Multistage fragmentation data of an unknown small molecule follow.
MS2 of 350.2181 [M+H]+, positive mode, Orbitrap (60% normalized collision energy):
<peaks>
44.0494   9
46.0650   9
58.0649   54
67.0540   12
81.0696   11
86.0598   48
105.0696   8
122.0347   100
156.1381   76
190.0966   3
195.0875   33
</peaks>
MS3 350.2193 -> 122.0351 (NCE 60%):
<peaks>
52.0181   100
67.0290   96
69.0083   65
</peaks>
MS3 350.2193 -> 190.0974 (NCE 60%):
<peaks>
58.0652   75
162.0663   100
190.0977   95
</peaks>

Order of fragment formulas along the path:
C17H28N5O3+ -(C12H24N2O2)-> C5H4N3O+
C17H28N5O3+ -(C7H16N2O2)-> C10H12N3O+
Empirical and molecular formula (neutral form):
C17H27N5O3
Molecular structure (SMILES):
CN(C)C(=O)Cn1ccc(NC(=O)N2CCC3(CCOCC3)CC2)n1
